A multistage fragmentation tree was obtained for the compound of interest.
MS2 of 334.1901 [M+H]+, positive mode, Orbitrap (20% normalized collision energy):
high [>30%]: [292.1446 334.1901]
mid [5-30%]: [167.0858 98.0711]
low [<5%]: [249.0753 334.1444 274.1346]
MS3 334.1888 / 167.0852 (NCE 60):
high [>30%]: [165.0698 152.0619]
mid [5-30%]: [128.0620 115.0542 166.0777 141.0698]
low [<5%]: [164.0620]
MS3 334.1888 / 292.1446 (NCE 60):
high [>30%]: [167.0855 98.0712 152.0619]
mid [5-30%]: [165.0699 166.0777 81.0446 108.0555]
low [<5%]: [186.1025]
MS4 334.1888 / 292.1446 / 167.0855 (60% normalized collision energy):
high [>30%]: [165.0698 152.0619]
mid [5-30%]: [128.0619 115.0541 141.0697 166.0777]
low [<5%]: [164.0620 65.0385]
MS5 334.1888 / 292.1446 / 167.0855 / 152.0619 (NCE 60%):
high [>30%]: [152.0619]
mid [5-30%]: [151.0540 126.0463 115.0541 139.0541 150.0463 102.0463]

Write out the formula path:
C21H24N3O+, minus C8H13N3O gives C13H11+
C21H24N3O+, minus C3H6 gives C18H18N3O+, minus C5H7N3O gives C13H11+, minus CH3 gives C12H8+
{"formula": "C21H23N3O", "smiles": "Cc1cc(NC(=O)C(c2ccccc2)c2ccccc2)n(C(C)C)n1"}
